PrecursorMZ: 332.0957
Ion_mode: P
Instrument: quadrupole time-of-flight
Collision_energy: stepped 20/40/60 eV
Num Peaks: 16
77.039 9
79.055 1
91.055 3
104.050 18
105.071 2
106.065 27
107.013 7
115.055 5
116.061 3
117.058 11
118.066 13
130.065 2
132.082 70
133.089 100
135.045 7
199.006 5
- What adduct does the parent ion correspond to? [M+H]+
- What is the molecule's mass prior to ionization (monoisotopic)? 331.0878
- What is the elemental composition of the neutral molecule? C17H17NO4S
- Write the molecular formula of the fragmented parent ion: C17H18NO4S+
- Product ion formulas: 133.089 C9H11N+, 132.082 C9H10N+, 106.065 C7H8N+
- Assigned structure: C=CCN(c1ccccc1)S(=O)(=O)c1ccc2c(c1)OCCO2
